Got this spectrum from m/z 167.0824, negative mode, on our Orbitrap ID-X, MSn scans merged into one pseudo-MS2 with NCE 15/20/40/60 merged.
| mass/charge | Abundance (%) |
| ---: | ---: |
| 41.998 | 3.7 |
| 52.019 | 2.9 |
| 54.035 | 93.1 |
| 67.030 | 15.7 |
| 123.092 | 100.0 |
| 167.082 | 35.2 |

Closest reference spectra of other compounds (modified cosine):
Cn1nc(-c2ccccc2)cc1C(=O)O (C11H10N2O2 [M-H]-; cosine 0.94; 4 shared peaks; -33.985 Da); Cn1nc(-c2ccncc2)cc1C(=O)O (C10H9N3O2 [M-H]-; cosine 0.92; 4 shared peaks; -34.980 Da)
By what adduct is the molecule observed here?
[M-H]-
What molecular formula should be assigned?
C8H12N2O2
Can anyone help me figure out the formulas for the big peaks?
123.092 C7H11N2-, 67.030 C3H3N2-
Can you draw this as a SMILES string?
OC(=O)c1cc(C(C)C)nn1C
